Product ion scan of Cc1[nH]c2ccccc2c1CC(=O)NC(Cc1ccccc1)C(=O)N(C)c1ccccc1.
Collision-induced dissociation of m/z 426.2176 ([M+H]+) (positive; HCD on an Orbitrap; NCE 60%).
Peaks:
+++, above 30% of base peak | 120.0806 [C8H10N+] / 144.0807 [C10H10N+]
+, below 5% | 103.0541 [C8H7+] / 108.0806 [C7H10N+]
